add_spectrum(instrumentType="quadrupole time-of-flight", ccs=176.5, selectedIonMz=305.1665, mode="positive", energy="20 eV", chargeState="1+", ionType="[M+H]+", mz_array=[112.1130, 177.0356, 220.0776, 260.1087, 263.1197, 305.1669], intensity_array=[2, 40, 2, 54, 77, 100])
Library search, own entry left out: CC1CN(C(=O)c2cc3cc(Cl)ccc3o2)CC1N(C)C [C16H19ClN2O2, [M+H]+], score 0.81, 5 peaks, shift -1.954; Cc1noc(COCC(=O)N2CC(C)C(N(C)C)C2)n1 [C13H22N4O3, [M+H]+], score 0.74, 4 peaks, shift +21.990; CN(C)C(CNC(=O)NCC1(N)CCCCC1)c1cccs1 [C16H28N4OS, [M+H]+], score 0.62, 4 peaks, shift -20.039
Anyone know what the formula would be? C17H21FN2O2
Detected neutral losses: C2H7N (dimethylamine or ethylamine) to 260.1087
Tentative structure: Cc1c(C(=O)N2CC(C)C(N(C)C)C2)oc2c(F)cccc12
Identified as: 1-(7-fluoro-3-methyl-1-benzofuran-2-carbonyl)-N,N,4-trimethylpyrrolidin-3-amine
